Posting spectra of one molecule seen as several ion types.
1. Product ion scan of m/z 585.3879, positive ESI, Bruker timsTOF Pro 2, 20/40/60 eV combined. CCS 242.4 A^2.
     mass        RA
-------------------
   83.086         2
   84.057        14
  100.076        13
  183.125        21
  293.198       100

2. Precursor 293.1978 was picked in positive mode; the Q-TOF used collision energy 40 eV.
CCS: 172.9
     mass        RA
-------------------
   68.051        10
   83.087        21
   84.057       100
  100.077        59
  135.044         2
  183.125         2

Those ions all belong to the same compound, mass 292.1903 from 585.3879 as [2M+H]+; 292.1905 from 293.1978 as [M+H]+.
Give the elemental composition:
C15H24N4O2
Peak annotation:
from the [M+H]+ precursor, 100.077 C5H10NO+; 84.057 C3H6N3+; 83.087 C6H11+; 68.051 C4H6N+
Give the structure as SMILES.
COC1CC(c2nncn2C)N(C(=O)C2CCCCC2)C1
Q: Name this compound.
3-[(2S,4R)-1-cyclohexanecarbonyl-4-methoxypyrrolidin-2-yl]-4-methyl-4H-1,2,4-triazole
